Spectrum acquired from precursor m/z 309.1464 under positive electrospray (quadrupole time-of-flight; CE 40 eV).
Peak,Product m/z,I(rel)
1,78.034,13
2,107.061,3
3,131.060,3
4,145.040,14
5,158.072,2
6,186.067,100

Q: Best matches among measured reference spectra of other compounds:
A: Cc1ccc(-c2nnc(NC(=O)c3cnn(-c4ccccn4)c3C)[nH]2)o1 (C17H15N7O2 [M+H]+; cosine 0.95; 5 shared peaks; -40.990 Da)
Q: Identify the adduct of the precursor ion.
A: [M+H]+
Q: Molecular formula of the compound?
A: C16H16N6O
Q: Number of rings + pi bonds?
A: 12
Q: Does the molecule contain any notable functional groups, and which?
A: amide; pyridine; imidazole; pyrazole
Q: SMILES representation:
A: Cc1c(C(=O)NC2(c3ncc[nH]3)CC2)cnn1-c1ccccn1
